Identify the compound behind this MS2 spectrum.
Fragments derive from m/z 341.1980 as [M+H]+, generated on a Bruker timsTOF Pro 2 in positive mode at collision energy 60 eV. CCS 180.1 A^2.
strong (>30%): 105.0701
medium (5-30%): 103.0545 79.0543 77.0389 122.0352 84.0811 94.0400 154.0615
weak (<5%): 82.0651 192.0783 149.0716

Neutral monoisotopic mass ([M+H]+): 341.1980 - 1.0073 = 340.1907 Da
The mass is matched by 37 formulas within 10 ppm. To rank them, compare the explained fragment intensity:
C16H25FN4O3 -1.0 ppm, 100%
C19H24N4O2 +2.3 ppm, 99%
C16H28N4O2S -7.6 ppm, 99%
C12H21FN10O +6.9 ppm, 96%
Rather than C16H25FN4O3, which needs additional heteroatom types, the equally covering C19H24N4O2 is selected (+2.3 ppm, RDBE 10).
Main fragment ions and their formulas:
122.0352 C5H4N3O+, loss of C14H21NO
105.0701 C8H9+, loss of C11H16N4O2
103.0545 C8H7+, loss of C11H18N4O2
94.0400 C4H4N3+, loss of C15H21NO2
84.0811 C5H10N+, loss of C14H15N3O2; tetrahydropyridinium (piperidine type)
79.0543 C6H7+, loss of C13H18N4O2
77.0389 C6H5+, loss of C13H20N4O2; phenyl
Substructures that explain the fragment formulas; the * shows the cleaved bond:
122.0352 *Nc1ccc(C(*)=O)nn1
105.0701 *C(C)c1ccccc1
103.0545 *C(C)c1ccccc1
94.0400 *Nc1ccc(*)nn1
Hence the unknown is COC(=O)c1ccc(NC2CCN(C(C)c3ccccc3)CC2)nn1, corresponding to C19H24N4O2.
